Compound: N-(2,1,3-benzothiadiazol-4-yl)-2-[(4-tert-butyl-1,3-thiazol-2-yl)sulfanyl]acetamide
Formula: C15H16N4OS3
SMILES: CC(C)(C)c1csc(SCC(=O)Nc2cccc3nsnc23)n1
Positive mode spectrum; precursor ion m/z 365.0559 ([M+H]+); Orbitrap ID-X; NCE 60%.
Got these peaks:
Mass;norm. int.
44.979;3
58.995;23
93.069;5
102.967;100
113.042;3
130.998;3
142.068;3
149.016;5
152.027;3
164.027;7
186.040;68
192.022;4
214.035;2
